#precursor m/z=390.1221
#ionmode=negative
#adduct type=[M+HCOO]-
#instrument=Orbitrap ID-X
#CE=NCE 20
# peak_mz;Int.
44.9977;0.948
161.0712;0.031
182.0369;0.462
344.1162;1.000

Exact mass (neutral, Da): 345.1244. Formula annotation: C18H20ClN3O2. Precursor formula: C19H21ClN3O4-. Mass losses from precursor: CH2O2 (formic acid from the adduct) to 344.1162. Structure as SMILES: Cn1nc2c(cc1=O)CC(NC(=O)CCc1cccc(Cl)c1)CC2.
